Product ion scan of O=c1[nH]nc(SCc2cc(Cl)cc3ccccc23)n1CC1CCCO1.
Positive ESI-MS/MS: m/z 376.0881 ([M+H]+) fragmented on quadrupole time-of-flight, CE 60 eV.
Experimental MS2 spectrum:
strong, 30-100% | 175.0314 [C11H8Cl+]
medium, 5-30% | 139.0548 [C11H7+], 149.0160, 140.0621 [C11H8+]
weak, 0-5% | 115.0547
